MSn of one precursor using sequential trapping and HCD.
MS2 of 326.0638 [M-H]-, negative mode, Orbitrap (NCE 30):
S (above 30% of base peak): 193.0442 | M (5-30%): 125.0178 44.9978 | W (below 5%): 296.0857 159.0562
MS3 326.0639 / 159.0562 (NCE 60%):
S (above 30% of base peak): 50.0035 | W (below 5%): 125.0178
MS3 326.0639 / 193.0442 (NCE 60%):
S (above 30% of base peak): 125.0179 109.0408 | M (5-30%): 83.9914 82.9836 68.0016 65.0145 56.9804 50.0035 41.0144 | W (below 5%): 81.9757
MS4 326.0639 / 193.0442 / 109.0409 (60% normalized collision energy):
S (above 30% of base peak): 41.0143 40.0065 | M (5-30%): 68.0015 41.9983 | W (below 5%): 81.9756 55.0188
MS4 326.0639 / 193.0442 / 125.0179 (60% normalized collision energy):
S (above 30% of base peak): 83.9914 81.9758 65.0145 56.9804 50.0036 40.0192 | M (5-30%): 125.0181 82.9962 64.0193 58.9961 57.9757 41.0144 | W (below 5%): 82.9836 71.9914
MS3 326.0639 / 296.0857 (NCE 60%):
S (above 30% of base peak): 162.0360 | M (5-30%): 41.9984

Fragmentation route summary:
C13H16N3O3S2-, minus C4H7NO2S gives C9H9N2OS-, minus C4H4O gives C5H5N2S-
Write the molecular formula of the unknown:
C13H17N3O3S2
In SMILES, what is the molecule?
O=C(Nc1nc2c(s1)CN(S(=O)(=O)C1CC1)CC2)C1CC1
